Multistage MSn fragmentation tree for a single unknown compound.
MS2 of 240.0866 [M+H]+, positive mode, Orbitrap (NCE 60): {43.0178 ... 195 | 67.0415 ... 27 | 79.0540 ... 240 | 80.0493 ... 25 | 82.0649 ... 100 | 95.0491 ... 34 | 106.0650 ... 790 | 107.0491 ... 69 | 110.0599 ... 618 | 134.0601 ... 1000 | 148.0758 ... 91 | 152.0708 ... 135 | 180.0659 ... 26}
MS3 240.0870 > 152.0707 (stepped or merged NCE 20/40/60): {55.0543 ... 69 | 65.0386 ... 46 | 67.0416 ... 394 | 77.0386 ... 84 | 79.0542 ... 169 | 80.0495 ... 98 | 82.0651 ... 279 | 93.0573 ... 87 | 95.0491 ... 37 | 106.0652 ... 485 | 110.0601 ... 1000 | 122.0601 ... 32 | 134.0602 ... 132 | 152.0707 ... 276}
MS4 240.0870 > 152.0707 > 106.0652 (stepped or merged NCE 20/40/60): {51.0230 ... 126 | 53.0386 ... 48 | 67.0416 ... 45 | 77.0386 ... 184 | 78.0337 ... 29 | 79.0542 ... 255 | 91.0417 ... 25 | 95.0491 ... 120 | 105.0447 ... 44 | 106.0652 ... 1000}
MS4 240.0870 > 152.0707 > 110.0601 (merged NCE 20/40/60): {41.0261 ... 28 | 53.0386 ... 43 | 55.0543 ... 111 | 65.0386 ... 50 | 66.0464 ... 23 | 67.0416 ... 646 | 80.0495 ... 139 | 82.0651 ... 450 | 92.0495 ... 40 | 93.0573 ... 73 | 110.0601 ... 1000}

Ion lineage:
C11H14NO5+ -(C3H4O3)-> C8H10NO2+ -(CH2O2)-> C7H8N+
C11H14NO5+ -(C3H4O3)-> C8H10NO2+ -(C2H2O)-> C6H8NO+
Write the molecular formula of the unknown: C11H13NO5. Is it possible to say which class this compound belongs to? Carbonyl compounds. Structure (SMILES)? CC(=O)c1[nH]cc(CCC(=O)O)c1CC(=O)O. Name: 3-[5-acetyl-4-(carboxymethyl)-1H-pyrrol-3-yl]propanoic acid.
